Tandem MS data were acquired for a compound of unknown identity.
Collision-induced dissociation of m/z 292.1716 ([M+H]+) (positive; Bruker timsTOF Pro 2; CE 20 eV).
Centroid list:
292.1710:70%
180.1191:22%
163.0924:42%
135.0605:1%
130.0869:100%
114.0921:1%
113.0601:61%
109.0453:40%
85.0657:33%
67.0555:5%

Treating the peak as [M+H]+ leaves a neutral of 292.1716 - 1.0073 = 291.1643 Da.
Within 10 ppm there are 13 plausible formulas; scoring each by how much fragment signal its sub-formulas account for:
C14H23F2NO3 -0.9 ppm, 53%
C17H22FNO2 +3.0 ppm, 87%
C9H21N7O4 -4.0 ppm, 53%
C14H26FNO2S -8.6 ppm, 53%
C12H25N3O3S +9.1 ppm, 60%
Second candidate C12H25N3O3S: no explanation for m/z 163.0924. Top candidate C17H22FNO2: C11H12F+.
Going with C17H22FNO2 here - most fragments fit it, +3.0 ppm off, RDBE 7.
Observed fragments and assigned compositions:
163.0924 C11H12F+, loss of C6H11NO2
130.0869 C6H12NO2+, loss of C11H11F
113.0601 C6H9O2+, loss of C11H14FN
109.0453 C7H6F+, loss of C10H17NO2; fluorobenzyl
85.0657 C5H9O+, loss of C12H14FNO
Each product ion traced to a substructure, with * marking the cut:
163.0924 *C1(Cc2cccc(F)c2)CCC1
130.0869 *NC(=O)C1CCOCC1
113.0601 *C(=O)C1CCOCC1
109.0453 *Cc1cccc(F)c1
Hence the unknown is O=C(NC1(Cc2cccc(F)c2)CCC1)C1CCOCC1, corresponding to C17H22FNO2.
